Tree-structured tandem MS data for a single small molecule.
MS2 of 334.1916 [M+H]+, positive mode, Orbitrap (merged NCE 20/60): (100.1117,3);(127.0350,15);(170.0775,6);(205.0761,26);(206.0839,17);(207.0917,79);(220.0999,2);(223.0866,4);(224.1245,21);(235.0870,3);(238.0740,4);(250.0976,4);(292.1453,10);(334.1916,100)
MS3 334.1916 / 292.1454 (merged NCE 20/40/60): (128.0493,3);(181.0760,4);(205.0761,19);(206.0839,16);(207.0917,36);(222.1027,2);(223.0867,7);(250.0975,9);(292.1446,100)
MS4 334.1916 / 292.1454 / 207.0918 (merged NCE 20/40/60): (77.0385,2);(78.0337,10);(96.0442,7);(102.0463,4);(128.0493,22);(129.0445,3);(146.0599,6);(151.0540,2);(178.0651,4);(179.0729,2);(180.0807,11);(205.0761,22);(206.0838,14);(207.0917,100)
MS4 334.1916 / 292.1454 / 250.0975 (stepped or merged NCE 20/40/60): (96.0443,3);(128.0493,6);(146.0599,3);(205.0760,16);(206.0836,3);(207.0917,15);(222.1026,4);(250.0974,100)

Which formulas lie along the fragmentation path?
C21H24N3O+, minus C3H6 gives C18H18N3O+, minus C4H7NO gives C14H11N2+
C21H24N3O+, minus C3H6 gives C18H18N3O+, minus C3H6 gives C15H12N3O+
Question: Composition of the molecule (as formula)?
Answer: C21H23N3O
Question: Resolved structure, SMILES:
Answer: c1c(-c2ccccn2)nc2ccccc2c1C(=O)N(CCC)CCC
